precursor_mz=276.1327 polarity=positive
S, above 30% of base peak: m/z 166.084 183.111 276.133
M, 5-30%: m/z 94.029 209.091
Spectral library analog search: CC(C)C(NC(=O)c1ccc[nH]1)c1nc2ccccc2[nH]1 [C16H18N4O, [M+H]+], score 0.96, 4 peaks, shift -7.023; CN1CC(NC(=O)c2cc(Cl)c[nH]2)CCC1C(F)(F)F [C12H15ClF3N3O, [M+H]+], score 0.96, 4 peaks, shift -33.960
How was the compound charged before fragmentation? [M+H]+
MolecularFormula: C12H16F3N3O
Functional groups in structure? amide; tertiary amine; piperidine; trifluoromethyl
Name: N-[1-methyl-6-(trifluoromethyl)piperidin-3-yl]-1H-pyrrole-2-carboxamide
Best-matching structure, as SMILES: CN1CC(NC(=O)c2ccc[nH]2)CCC1C(F)(F)F
Instrument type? Bruker timsTOF Pro 2
Collision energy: 20 eV
CCS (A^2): 155.5
